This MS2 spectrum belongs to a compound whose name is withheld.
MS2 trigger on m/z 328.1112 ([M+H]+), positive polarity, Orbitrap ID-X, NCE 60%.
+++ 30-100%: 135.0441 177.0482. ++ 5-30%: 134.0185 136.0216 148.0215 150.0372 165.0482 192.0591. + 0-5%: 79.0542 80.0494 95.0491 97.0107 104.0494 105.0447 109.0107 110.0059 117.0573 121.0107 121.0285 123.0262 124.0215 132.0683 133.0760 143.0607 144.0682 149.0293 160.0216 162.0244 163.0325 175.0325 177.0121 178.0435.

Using [M+H]+, the arithmetic 328.1112 - 1.0073 gives 327.1039 Da for M.
Got 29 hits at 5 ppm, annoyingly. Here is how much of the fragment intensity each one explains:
C17H17N3O2S -0.7 ppm, 100%
C8H19FN7O2PS -1.0 ppm, 95%
C14H18FN3O3S -4.2 ppm, 100%
Candidate C17H17N3O2S preferred (-0.7 ppm, RDBE 11); candidates such as C14H18FN3O3S achieve the same coverage only with more heteroatom kinds.
Fragment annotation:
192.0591 C9H10N3S+, loss of C8H8O2
177.0482 C9H9N2S+, loss of C8H9NO2
165.0482 C8H9N2S+, loss of C9H9NO2
148.0215 C8H6NS+, loss of C9H12N2O2
135.0441 C8H7O2+, loss of C9H11N3S; methylenedioxybenzyl or methoxybenzoyl
Bond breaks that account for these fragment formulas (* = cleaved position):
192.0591 *NCc1cc(-c2cccs2)nn1C
177.0482 *Cc1cc(-c2cccs2)nn1C
165.0482 *c1cc(-c2cccs2)nn1C
135.0441 *C(=O)c1ccccc1OC
This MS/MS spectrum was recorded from c1c(-c2cccs2)nn(C)c1CNC(=O)c1ccccc1OC, which has the formula C17H17N3O2S.
